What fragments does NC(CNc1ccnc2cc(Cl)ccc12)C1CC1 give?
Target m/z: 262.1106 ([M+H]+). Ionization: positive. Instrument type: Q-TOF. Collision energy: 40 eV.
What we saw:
Dominant [above 30% of base peak]: [203.0377 [C11H8ClN2+]]
Intermediate [5-30%]: [163.0195 [C9H6ClN+] 177.0348 179.0380 [C9H8ClN2+] 191.0384 [C10H8ClN2+] 245.0853 [C14H14ClN2+]]
Minor [below 5%]: [156.0693 168.0705 169.0765 [C11H9N2+] 193.0533 [C10H10ClN2+] 202.0425 [C12H9ClN+] 229.0536 [C13H10ClN2+]]
Ion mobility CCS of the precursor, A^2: 161.0
